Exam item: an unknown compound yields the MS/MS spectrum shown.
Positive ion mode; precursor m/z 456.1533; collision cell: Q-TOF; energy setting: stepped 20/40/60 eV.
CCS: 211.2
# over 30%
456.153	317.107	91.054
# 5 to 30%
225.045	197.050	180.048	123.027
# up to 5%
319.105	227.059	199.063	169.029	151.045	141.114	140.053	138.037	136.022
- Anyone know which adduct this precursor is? [M+H]+
- Proposed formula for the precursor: C22H26N5O2S2+
- Base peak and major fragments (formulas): 317.107 C15H17N4O2S+; 197.050 C7H9N4OS+; 180.048 C9H10NOS+; 123.027 C7H7S+; 91.054 C7H7+
- Fragment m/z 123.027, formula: C7H7S+
- What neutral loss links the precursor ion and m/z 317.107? C7H9NS
- Informative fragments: 91.054 = benzyl/tropylium
- What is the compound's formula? C22H25N5O2S2
- What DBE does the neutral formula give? 13
- List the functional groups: amide, aniline nitrogen, thioether, benzene ring, morpholine, thiophene
- Please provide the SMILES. O=C(CSc1nnc(N2CCOCC2)n1Cc1ccccc1)N1CCc2sccc2C1
